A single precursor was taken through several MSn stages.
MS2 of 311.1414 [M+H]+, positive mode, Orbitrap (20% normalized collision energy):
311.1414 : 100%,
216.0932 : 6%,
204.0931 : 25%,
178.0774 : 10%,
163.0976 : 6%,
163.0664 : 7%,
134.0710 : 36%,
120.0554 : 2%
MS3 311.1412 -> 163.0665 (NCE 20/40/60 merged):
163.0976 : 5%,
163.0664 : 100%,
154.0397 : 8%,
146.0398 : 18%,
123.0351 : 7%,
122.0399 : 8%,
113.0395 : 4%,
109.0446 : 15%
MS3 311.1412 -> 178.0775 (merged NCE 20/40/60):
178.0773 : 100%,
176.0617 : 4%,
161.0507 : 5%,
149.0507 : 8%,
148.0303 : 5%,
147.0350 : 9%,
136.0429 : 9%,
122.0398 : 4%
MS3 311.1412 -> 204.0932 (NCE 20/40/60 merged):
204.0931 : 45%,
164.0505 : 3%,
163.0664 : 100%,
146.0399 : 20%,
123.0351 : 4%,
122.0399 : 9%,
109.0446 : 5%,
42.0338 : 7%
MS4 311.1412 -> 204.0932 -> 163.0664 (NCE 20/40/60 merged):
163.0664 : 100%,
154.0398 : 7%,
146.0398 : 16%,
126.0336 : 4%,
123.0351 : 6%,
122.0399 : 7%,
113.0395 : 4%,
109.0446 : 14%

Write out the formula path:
C16H16FN6+ -(C7H7N3)-> C9H9FN3+
C16H16FN6+ -(C5H5N3)-> C11H11FN3+ -(C2H3N)-> C9H8FN2+
Formula: C16H15FN6
Smiles: c1c(F)ccc2ncnc(N(C)C3CN(c4cnccn4)C3)c12
